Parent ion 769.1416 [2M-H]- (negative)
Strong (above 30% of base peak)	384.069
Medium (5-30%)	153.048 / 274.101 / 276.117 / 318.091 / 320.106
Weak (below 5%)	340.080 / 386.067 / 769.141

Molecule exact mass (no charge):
385.0751
Identify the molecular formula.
C17H20ClNO5S
Best-matching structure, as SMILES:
CC(C)(C(=O)N1CC2(C1)C(C(=O)O)CCS2(=O)=O)c1cccc(Cl)c1
MS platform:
Bruker timsTOF Pro 2
CE:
stepped 20/40/60 eV
CCS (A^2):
260.9
